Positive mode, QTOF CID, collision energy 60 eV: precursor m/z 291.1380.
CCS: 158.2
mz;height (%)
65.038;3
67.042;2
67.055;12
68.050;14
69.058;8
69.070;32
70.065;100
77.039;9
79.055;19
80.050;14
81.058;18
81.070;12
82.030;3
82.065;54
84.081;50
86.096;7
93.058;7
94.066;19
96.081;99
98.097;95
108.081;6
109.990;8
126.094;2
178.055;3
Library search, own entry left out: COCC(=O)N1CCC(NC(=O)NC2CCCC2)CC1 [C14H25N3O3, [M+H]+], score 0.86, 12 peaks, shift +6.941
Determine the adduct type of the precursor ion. [M+H]+
Formula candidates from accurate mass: C13H18N6S (-2.2 ppm), C12H22N2O4S (+2.4 ppm), C8H21F2N4O3P (-4.2 ppm), C14H20F2O4 (-7.7 ppm), C13H23O5P (+8.3 ppm); 27 CHNOPSFCl formulas within 10 ppm
Formula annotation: C12H22N2O4S
MS2 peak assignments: 98.097 C6H12N+, 96.081 C6H10N+, 94.066 C6H8N+, 84.081 C5H10N+, 82.065 C5H8N+, 79.055 C6H7+, 70.065 C4H8N+, 69.070 C5H9+
Putative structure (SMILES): CC1CN(S(=O)(=O)N2CCCC2C)CCC1C(=O)O
What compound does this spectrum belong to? 3-methyl-1-[(2-methylpyrrolidin-1-yl)sulfonyl]piperidine-4-carboxylic acid
